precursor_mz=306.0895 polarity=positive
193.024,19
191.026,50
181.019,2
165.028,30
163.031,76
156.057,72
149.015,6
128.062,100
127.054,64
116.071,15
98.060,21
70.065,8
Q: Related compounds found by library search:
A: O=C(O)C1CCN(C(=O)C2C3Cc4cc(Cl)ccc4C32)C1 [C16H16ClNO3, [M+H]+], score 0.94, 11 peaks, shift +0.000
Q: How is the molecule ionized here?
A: [M+H]+
Q: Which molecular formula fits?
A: C16H16ClNO3
Q: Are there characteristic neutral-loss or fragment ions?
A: 70.065 = pyrrolinium (proline/pyrrolidine immonium)
Q: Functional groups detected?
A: carboxylic acid, amide, benzene ring, pyrrolidine, aryl chloride
Q: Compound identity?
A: 1-{5-chloro-1H,1aH,6H,6aH-cyclopropa[a]indene-1-carbonyl}pyrrolidine-3-carboxylic acid
Q: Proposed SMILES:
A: O=C(O)C1CCN(C(=O)C2C3Cc4c(Cl)cccc4C32)C1
Q: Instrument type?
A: Bruker timsTOF Pro 2
Q: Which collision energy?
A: 40 eV
Q: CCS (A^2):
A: 173.3
